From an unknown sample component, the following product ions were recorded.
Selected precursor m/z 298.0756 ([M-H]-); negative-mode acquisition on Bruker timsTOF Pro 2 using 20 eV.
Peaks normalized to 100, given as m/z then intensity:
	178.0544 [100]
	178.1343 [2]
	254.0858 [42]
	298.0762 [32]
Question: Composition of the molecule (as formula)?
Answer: C13H17NO5S
Question: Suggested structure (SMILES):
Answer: CCC1CN(S(=O)(=O)c2cccc(C(=O)O)c2)CCO1
Question: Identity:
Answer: 3-[(2-ethylmorpholin-4-yl)sulfonyl]benzoic acid
